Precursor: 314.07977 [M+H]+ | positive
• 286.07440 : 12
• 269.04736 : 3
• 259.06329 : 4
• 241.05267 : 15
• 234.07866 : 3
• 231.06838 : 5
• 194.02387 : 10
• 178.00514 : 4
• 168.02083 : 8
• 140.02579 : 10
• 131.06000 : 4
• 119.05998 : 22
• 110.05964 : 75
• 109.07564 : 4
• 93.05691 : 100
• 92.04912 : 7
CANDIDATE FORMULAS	C9H13F2N3O7 (+1.1 ppm), C11H17ClFNO6 (-1.1 ppm), C15H12ClN5O (-1.7 ppm), C18H10F3NO (+3.3 ppm); 31 CHNOPSFCl formulas within 5 ppm
FORMULA	C15H12ClN5O
FRAGMENTS	119.05998 C7H7N2+; 109.07564 C6H9N2+; 93.05691 C6H7N+; 92.04912 C6H6N+
GROUPS	amide, benzene ring, pyridine, aryl chloride
SMILES	N(Cc1ccccn1)C(=O)c1cn(-c2cccc(Cl)c2)nn1
INSTRUMENT	Orbitrap ID-X
COLLISION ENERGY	NCE 30
